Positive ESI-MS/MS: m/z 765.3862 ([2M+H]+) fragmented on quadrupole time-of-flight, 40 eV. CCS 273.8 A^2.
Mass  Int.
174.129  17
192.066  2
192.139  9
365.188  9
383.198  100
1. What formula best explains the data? C22H26N2O4
2. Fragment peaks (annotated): 383.198 C22H27N2O4+; 192.139 C12H18NO+; 174.129 C12H16N+
3. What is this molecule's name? N-{4-hydroxy-3-[3-(hydroxymethyl)-3-phenylpiperidine-1-carbonyl]phenyl}propanamide
4. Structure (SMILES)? CCC(=O)Nc1ccc(O)c(C(=O)N2CCCC(CO)(c3ccccc3)C2)c1
